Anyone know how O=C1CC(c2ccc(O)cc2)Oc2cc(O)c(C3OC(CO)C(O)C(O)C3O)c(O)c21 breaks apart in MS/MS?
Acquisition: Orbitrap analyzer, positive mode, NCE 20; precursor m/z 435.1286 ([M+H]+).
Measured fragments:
  195.029; 872
  261.040; 372
  285.076; 897
  297.075; 450
  315.086; 685
  339.086; 999
  351.086; 463
  399.108; 406
